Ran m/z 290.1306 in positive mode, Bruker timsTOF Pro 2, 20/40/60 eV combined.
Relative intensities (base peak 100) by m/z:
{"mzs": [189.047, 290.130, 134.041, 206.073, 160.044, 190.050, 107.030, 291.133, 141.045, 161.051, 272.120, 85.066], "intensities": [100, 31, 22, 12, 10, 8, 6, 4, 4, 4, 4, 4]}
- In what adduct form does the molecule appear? [M+H]+
- Monoisotopic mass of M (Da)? 289.1227
- The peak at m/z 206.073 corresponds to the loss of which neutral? C5H8O
- What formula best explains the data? C15H16FN3O2
- Functional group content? amide, benzene ring, pyrazole, aryl fluoride
- Molecular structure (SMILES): O=C(NCC1CCCO1)c1ccn(-c2ccc(F)cc2)n1
- What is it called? 1-(4-fluorophenyl)-N-[(oxolan-2-yl)methyl]-1H-pyrazole-3-carboxamide
